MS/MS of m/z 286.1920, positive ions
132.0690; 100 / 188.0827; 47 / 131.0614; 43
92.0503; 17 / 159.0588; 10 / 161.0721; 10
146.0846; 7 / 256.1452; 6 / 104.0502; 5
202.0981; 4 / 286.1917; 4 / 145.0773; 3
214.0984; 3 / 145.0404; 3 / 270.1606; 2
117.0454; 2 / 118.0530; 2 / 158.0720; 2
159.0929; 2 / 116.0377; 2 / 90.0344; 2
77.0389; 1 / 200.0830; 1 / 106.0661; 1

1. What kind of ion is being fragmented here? [M+H]+
2. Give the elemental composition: C17H23N3O
3. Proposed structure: n1cn(C)c2ccc(C(=O)N3CCC(C)C(C)(C)C3)cc12
4. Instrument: Bruker timsTOF Pro 2
5. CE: 60 eV
6. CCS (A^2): 177.6
